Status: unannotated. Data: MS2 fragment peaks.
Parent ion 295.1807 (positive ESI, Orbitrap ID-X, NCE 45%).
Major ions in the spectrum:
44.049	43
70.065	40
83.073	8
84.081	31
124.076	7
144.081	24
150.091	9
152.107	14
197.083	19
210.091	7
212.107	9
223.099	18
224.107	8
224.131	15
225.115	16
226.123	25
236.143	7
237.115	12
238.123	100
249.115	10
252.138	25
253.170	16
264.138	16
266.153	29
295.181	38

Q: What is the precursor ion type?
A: [M+H]+
Q: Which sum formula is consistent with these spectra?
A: C19H22N2O
Q: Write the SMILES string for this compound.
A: CCC12CCCN3CCc4c(n(c5ccccc45)C(=O)C1)C32
Q: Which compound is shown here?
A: eburnamonine
Q: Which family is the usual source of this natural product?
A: Apocynaceae
